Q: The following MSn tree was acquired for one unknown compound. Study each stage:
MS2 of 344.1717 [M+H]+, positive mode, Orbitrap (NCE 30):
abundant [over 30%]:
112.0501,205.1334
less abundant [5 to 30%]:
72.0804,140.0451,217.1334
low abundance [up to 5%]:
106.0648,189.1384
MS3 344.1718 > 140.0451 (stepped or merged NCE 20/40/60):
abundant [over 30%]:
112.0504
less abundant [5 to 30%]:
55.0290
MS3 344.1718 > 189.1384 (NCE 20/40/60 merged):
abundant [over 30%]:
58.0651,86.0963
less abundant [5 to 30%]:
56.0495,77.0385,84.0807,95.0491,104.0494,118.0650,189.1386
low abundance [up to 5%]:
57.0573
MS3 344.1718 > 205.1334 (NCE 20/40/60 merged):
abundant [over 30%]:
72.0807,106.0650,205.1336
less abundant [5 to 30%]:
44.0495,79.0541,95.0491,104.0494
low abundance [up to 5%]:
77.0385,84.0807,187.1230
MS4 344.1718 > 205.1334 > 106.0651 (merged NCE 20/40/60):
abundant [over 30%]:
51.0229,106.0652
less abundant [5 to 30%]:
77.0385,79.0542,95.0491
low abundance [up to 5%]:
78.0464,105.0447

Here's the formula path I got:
C17H22N5O3+ -(C12H16N2O)-> C5H6N3O2+
C17H22N5O3+ -(C5H5N3O3)-> C12H17N2+
C17H22N5O3+ -(C5H5N3O2)-> C12H17N2O+ -(C5H9NO)-> C7H8N+
What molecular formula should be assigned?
C17H21N5O3
Structure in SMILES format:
CCN(C(=O)Cn1ncn(C)c1=O)C1CCN(c2ccccc2)C1=O
